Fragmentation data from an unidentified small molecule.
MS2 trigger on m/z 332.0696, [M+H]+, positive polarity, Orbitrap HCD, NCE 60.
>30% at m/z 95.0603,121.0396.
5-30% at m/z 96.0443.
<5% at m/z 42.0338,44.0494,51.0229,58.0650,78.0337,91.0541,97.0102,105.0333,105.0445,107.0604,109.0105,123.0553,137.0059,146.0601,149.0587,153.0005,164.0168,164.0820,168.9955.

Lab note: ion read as [M+H]+, so M = 332.0696 - 1.0073 = 331.0623 Da.
Considering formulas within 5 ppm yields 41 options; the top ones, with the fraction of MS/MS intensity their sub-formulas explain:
C15H13N3O4S -1.1 ppm, 100%
C10H14ClN7O2S +1.5 ppm, 100%
C9H14N7O3PS +2.0 ppm, 100%
C12H14FN3O5S -4.5 ppm, 100%
Rather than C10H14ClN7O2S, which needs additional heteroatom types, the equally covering C15H13N3O4S is selected (-1.1 ppm, RDBE 11).
Explained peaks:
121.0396 C6H5N2O+, loss of C9H9NO3S
95.0603 C5H7N2+, loss of C10H7NO4S
Compound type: Organoheterocyclic compounds > Benzothiazines
Confirmed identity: piroxicam, C15H13N3O4S, CN1C(C(=O)Nc2ccccn2)=C(O)c2ccccc2S1(=O)=O
